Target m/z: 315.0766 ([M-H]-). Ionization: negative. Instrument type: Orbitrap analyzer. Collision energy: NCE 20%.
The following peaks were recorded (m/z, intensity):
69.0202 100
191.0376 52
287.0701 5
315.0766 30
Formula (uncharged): C14H13ClN6O. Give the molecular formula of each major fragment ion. 191.0376 C10H8ClN2-, 69.0202 CHN4-. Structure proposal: c1cccn1-c1ccc(Cl)c(NC(=O)CCn2cnnn2)c1.
